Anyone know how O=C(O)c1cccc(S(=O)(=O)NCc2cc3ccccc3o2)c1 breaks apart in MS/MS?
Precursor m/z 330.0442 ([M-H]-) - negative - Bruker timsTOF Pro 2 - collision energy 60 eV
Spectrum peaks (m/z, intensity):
high [above 30% of base peak]: 117.0352
mid [5-30%]: 63.9632 64.9716 92.0511 156.0128
low [below 5%]: 119.0507 146.0607
